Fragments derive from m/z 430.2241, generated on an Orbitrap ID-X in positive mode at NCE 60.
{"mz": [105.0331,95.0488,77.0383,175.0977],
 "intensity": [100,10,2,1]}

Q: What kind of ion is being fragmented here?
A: [M+H]+
Q: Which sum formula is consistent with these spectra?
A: C25H27N5O2
Q: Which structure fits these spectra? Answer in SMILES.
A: C12CCCCC1CC(C(=O)Nc1cccc(-c3nncn3C)c1)N2C(=O)c1ccccc1
